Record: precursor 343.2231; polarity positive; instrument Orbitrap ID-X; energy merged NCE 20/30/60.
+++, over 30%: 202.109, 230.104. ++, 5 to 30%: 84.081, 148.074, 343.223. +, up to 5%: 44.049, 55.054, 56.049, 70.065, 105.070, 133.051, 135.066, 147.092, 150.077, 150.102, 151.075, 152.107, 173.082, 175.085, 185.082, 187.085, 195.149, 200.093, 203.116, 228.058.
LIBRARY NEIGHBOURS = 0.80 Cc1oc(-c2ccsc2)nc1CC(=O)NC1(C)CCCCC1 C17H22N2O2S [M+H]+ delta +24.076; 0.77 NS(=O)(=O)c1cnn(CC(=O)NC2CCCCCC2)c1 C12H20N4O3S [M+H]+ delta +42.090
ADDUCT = [M+H]+
FORMULA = C18H26N6O
PRECURSOR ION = C18H27N6O+
FRAGMENTS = 230.104 C11H12N5O+; 202.109 C10H12N5+; 84.081 C5H10N+
SMILES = Cn1cnc2c(N3CCCC3C(=O)NCC3CCCCC3)ncnc21
